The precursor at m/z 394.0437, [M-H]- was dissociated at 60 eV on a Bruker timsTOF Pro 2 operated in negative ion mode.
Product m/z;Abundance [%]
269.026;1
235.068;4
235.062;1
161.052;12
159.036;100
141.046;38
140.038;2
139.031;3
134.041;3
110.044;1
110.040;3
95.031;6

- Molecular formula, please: C17H15ClFN3O3S
- Predicted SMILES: COCc1c(Cl)cccc1NS(=O)(=O)c1cnn(-c2ccccc2F)c1
